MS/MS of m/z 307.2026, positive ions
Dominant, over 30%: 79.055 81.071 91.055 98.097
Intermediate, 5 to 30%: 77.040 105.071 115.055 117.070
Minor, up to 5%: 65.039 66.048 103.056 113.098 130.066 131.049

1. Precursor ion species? [M+H]+
2. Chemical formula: C17H26N2O3
3. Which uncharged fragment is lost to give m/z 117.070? C8H18N2O3
4. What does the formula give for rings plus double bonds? 6
5. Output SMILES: COC1CCCCC1NC(=O)NC(CO)Cc1ccccc1
6. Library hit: 1-(1-hydroxy-3-phenylpropan-2-yl)-3-(2-methoxycyclohexyl)urea
7. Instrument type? Bruker timsTOF Pro 2
8. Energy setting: 60 eV
9. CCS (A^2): 170.8
